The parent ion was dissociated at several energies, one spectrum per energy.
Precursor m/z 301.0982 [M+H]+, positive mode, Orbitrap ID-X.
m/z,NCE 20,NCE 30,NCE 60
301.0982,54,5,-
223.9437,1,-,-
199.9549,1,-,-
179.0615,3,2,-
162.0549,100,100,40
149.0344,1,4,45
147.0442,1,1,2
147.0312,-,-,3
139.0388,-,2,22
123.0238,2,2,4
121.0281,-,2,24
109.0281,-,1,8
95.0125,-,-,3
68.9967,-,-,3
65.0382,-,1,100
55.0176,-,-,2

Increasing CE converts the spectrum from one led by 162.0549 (C9H8NO2+) to one led by 65.0382 (C5H5+).
{"formula": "C16H13FN2O3", "smiles": "CC(=NNC(=O)c1cccc(F)c1)c1ccc2c(c1)OCO2"}
